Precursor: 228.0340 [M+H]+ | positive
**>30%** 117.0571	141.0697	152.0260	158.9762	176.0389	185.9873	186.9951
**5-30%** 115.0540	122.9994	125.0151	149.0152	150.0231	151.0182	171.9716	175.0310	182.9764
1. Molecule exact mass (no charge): 227.0269
2. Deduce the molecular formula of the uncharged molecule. C11H11Cl2N
3. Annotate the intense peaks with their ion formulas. 186.9951 C8H7Cl2N+, 185.9873 C8H6Cl2N+, 176.0389 C11H9Cl+, 158.9762 C7H5Cl2+, 152.0260 C8H7ClN+, 151.0182 C8H6ClN+, 141.0697 C11H9+, 115.0540 C9H7+
4. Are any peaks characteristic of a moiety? 125.0151 = chlorobenzyl
5. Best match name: Amitifadine
6. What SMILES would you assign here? Clc1ccc(C23CNCC2C3)cc1Cl
7. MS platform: Orbitrap ID-X
8. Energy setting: NCE 60%
